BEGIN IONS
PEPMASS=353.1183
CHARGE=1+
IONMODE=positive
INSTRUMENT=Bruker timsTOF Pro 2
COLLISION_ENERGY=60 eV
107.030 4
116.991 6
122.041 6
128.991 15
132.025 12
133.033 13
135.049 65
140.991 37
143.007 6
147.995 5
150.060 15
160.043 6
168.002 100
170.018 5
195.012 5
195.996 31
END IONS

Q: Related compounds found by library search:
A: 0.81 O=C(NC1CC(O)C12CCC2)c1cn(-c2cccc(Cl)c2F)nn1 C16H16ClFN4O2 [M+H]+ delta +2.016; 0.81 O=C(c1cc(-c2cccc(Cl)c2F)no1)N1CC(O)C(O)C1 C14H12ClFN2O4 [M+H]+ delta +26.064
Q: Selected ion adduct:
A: [M+H]+
Q: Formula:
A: C16H18ClFN4O2
Q: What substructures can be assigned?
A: amide; benzene ring; aryl fluoride; aryl chloride
Q: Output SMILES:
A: CCCC1(NC(=O)c2cn(-c3cccc(Cl)c3F)nn2)CCOC1
